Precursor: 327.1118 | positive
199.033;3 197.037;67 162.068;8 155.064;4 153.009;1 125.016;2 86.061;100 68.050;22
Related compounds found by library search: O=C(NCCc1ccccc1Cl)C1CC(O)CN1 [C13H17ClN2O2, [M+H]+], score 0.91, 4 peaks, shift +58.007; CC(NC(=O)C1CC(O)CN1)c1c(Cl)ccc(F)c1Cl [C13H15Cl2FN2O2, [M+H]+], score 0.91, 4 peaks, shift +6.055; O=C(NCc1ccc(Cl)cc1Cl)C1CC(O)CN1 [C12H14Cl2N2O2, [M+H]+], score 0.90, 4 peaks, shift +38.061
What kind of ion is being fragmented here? [M+H]+
Anyone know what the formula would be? C15H19ClN2O4
What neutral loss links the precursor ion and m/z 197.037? C5H10N2O2
Which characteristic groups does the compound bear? amide, alcohol, secondary amine, benzene ring, pyrrolidine, aryl chloride
SMILES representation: O=C(NCCc1cc(Cl)c2c(c1)OCCO2)C1CC(O)CN1
Q: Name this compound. N-[2-(8-chloro-2,3-dihydro-1,4-benzodioxin-6-yl)ethyl]-4-hydroxypyrrolidine-2-carboxamide
Instrument: Bruker timsTOF Pro 2
Collision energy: 40 eV
